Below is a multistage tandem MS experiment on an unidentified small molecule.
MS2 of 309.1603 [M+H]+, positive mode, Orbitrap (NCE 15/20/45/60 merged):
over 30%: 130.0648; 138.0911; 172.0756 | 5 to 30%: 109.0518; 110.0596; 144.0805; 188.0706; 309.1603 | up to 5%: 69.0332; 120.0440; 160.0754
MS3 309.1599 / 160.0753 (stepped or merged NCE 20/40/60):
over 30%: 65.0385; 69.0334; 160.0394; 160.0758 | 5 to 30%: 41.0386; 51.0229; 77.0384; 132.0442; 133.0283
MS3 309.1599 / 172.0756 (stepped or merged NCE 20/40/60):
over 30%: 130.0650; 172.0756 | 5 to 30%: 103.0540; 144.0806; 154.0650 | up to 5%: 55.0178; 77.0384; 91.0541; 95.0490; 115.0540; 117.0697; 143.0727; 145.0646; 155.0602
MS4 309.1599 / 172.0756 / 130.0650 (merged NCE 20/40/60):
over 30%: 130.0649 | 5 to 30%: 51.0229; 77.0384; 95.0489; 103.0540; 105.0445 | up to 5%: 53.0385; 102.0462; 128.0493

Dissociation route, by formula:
C19H21N2O2+, minus C9H11NO gives C10H10NO+
C19H21N2O2+, minus C8H11NO gives C11H10NO+, minus C2H2O gives C9H8N+
Formula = C19H20N2O2
Name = N-(2-ETHOXYPHENYL)-3-(1H-INDOL-4-YL)PROPANAMIDE
Smiles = C(Cc1cccc2[nH]ccc12)C(=O)Nc1ccccc1OCC
